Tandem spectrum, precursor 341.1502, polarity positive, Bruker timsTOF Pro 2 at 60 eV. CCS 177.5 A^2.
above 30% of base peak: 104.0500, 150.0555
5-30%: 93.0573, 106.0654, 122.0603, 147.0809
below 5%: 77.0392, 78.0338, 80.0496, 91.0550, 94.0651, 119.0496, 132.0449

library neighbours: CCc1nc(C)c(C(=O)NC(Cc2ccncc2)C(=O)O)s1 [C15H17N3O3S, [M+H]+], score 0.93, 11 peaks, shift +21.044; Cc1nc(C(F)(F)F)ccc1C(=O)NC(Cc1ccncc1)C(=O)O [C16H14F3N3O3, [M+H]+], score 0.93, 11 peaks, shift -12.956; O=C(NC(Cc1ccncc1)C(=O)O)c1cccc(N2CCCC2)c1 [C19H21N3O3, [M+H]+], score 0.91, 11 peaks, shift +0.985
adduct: [M+H]+
neutral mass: 340.1423
formula: C19H20N2O4
fragments: 150.0555 C8H8NO2+, 147.0809 C10H11O+, 122.0603 C7H8NO+, 106.0654 C7H8N+, 104.0500 C7H6N+
diagnostic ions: 91.0550 = benzyl/tropylium, 77.0392 = phenyl
smiles: O=C(Cc1ccc2c(c1)CCCO2)NC(Cc1ccncc1)C(=O)O
name: 2-[2-(3,4-dihydro-2H-1-benzopyran-6-yl)acetamido]-3-(pyridin-4-yl)propanoic acid
